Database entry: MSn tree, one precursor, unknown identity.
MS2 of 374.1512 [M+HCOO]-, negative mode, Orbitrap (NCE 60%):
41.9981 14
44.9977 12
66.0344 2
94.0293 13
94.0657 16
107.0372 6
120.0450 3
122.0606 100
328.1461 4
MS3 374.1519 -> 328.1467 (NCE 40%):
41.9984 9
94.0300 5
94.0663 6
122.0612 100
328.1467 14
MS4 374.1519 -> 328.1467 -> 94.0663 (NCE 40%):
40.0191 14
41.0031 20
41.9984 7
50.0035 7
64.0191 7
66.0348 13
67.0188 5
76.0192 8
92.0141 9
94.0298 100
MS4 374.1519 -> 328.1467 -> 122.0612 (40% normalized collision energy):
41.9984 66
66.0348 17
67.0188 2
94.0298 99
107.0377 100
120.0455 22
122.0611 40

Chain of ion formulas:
C19H21FN3O4- -(CH2O2)-> C18H19FN3O2- -(C12H11FN2O2)-> C6H8N-
C19H21FN3O4- -(CH2O2)-> C18H19FN3O2- -(C11H11FN2O)-> C7H8NO-
1. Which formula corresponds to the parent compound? C18H20FN3O2
2. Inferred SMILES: CCc1cc(C(=O)NC2CCN(c3ccccc3F)C2)cc(=O)[nH]1
